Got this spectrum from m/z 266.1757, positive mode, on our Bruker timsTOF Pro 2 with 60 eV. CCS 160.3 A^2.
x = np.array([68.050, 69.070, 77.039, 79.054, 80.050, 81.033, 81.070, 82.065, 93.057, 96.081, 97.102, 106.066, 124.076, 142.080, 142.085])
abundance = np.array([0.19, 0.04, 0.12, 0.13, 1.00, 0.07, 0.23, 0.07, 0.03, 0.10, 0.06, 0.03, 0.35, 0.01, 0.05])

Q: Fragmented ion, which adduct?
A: [M+H]+
Q: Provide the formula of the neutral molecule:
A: C15H23NO3
Q: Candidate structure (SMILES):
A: O=C(O)C1CC2CCC1N2C(=O)C1CCCCCC1
